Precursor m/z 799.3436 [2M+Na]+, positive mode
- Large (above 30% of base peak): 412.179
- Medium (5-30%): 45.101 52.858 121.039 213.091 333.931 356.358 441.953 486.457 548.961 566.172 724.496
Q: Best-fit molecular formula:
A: C24H24N2O3
Q: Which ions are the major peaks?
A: 213.091 C14H13O2+; 121.039 C6H5N2O+
Q: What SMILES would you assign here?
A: COc1ccc(C(=O)NCC2CC(=O)N(C)C2c2ccccc2)c2ccccc12
Q: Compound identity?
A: 4-methoxy-N-[(1-methyl-5-oxo-2-phenylpyrrolidin-3-yl)methyl]naphthalene-1-carboxamide
Q: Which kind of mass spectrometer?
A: Bruker timsTOF Pro 2
Q: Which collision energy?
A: 60 eV
Q: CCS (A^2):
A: 247.3
